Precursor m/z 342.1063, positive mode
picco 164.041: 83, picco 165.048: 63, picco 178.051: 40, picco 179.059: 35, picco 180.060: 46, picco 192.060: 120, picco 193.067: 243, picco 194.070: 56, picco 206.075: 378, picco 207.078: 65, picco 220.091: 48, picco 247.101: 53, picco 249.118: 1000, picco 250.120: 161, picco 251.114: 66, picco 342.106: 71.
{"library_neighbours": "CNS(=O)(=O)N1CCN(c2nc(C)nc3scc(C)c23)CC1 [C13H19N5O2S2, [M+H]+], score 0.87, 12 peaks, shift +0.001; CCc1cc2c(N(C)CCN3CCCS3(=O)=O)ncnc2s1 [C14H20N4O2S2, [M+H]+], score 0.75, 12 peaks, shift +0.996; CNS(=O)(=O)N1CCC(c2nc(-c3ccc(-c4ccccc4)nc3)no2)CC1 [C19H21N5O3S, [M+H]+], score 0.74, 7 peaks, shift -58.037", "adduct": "[M+H]+", "formula": "C13H19N5O2S2", "smiles": "c12cc(CC)sc1ncnc2N1CCN(S(=O)(=O)NC)CC1", "instrument": "Bruker timsTOF Pro 2", "collision_energy": "40 eV", "ccs": "175.2"}
